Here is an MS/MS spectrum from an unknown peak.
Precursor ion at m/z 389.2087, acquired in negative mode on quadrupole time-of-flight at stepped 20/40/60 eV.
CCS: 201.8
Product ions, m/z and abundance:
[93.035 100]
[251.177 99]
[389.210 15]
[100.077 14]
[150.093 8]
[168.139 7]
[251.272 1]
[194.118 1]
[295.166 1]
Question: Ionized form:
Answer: [M-H]-
Question: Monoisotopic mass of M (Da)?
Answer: 390.2155
Question: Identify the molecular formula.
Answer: C21H30N2O5
Question: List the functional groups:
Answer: carboxylic acid, amide, benzene ring, piperidine
Question: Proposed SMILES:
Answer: CC(C)(C)C(=O)N1CCC(C(=O)NC(C)(COc2ccccc2)C(=O)O)CC1
